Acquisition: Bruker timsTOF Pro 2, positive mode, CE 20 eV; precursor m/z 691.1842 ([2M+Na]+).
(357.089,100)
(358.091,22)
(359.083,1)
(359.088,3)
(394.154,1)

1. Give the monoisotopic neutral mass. 334.0987
2. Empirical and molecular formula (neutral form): C16H18N2O4S
